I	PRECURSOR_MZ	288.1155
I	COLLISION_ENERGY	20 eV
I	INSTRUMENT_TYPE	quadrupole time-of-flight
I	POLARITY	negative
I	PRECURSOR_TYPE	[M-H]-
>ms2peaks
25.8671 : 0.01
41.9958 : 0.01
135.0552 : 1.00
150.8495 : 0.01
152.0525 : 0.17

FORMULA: C15H16FN3O2
FRAGMENTS: 152.0525 C8H7FNO-, 135.0552 C7H7N2O-
SMILES: Cc1c(F)cccc1C(=O)NC1(c2ncc[nH]2)CCOC1
